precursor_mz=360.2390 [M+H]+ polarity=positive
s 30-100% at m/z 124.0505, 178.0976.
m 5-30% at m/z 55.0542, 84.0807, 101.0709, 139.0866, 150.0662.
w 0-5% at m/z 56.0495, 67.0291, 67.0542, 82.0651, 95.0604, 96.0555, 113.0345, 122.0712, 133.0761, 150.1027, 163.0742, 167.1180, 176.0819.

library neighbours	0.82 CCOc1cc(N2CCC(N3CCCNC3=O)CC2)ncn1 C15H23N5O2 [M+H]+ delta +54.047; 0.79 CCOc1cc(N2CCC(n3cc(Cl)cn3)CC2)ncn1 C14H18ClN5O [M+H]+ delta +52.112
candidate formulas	C19H29N5O2 (-1.1 ppm), C10H31FN9O2P (-1.4 ppm), C11H31ClFN9O (-1.9 ppm), C14H32F3N5S (-3.7 ppm), C16H30FN5O3 (-4.3 ppm); 10 CHNOPSFCl formulas within 5 ppm
formula	C19H29N5O2
fragments	178.0976 C9H12N3O+, 150.0662 C7H8N3O+, 124.0505 C5H6N3O+, 101.0709 C4H9N2O+, 55.0542 C4H7+
rdbe	8
smiles	O=C1NCCCN1C1CCN(c2cncc(OC3CCCCC3)n2)CC1
name	1-{1-[6-(cyclohexyloxy)pyrazin-2-yl]piperidin-4-yl}-1,3-diazinan-2-one
instrument	Orbitrap ID-X
collision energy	NCE 60
